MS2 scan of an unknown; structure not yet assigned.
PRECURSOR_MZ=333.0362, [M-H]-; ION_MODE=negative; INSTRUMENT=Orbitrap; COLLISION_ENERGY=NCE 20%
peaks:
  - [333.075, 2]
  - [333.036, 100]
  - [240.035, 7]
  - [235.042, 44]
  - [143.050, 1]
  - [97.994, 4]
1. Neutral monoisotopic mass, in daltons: 334.0446
2. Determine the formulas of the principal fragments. 235.042 C12H11O3S-, 97.994 C3H2N2S-
3. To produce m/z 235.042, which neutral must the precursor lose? C3H2N2S
4. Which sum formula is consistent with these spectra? C15H14N2O3S2
5. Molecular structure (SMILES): CCOc1ccc(S(=O)(=O)Nc2nccs2)c2ccccc12
